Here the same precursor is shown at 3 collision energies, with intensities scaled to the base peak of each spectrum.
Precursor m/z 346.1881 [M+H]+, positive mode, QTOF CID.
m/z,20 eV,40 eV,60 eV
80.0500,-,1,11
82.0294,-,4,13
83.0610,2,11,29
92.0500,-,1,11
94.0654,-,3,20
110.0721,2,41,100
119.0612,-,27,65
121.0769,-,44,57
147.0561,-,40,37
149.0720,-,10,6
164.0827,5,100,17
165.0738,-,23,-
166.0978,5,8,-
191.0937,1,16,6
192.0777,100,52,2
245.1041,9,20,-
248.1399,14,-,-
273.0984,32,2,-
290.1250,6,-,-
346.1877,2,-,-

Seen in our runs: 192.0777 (C9H10N3O2+) tops the low-energy scan, 110.0721 (C5H8N3+) tops the high-energy scan.
Q: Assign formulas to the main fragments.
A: 273.0984 C13H13N4O3+; 248.1399 C13H18N3O2+; 245.1041 C12H13N4O2+; 192.0777 C9H10N3O2+; 191.0937 C9H11N4O+; 164.0827 C8H10N3O+; 147.0561 C8H7N2O+; 121.0769 C7H9N2+
Q: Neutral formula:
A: C17H23N5O3
Q: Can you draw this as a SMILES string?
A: Cn1cc(C2C(C(=O)NCc3ccno3)CC(=O)N2C(C)(C)C)cn1
